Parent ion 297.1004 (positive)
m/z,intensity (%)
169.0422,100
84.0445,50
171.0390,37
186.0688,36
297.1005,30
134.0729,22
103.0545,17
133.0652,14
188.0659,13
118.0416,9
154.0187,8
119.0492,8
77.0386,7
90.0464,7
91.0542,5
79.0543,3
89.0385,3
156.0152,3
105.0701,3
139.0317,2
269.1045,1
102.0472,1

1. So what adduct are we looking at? [M+H]+
2. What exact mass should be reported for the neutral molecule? 296.0928
3. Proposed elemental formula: C14H17ClN2O3
4. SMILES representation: COc1ccc(CCNC(=O)C2CCC(=O)N2)c(Cl)c1
5. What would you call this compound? N-[2-(2-chloro-4-methoxyphenyl)ethyl]-5-oxopyrrolidine-2-carboxamide
6. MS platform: Bruker timsTOF Pro 2
7. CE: stepped 20/40/60 eV
8. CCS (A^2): 155.1
